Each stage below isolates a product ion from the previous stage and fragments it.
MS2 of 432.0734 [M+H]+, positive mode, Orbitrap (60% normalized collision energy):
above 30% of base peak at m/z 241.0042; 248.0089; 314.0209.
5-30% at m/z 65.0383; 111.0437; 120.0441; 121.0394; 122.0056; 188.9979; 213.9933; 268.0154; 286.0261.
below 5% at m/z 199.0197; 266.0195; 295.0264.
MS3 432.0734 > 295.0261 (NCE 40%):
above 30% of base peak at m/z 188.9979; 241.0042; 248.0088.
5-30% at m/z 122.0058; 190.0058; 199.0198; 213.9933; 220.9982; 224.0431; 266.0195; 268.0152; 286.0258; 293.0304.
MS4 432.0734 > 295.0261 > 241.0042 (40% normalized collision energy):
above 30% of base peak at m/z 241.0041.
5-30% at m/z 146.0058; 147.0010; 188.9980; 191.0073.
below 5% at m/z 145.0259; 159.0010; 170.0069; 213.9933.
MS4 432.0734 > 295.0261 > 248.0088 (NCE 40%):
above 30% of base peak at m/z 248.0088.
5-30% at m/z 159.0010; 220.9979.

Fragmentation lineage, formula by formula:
C19H13F3N5O2S+ -(C7H7NO2)-> C12H6F3N4S+ -(C2H2N2)-> C10H4F3N2S+
C19H13F3N5O2S+ -(C7H7NO2)-> C12H6F3N4S+ -(CH2FN)-> C11H4F2N3S+
1. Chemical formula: C19H12F3N5O2S
2. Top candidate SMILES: O=C(NN=Cc1cccc(O)c1)c1cc2nc(-c3cccs3)cc(C(F)(F)F)n2n1
